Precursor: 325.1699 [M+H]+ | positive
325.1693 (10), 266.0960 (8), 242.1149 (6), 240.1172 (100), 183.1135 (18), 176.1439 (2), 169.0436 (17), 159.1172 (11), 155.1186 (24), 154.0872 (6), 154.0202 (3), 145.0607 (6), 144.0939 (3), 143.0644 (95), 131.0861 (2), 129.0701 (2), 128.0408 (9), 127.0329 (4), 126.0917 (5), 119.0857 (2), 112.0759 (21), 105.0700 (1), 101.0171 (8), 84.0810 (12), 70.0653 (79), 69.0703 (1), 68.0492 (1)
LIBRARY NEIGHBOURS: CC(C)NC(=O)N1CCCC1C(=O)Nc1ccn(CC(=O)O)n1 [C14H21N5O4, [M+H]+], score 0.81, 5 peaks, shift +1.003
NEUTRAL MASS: 324.1620
FORMULA: C15H24N4O2S
FRAGMENTS: 240.1172 C11H18N3OS+, 183.1135 C9H15N2O2+, 169.0436 C7H9N2OS+, 155.1186 C8H15N2O+, 143.0644 C6H11N2S+, 112.0759 C6H10NO+, 84.0810 C5H10N+, 70.0653 C4H8N+
GROUPS: amide; urea; pyrrolidine; thiazole
SMILES: C(=O)(Nc1ncc(C(C)C)s1)C1CCCN1C(=O)NC(C)C
NAME: (2S)-N1-(propan-2-yl)-N2-[5-(propan-2-yl)-1,3-thiazol-2-yl]pyrrolidine-1,2-dicarboxamide
INSTRUMENT: Bruker timsTOF Pro 2
COLLISION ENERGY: 20/40/60 eV combined
CCS: 181.6
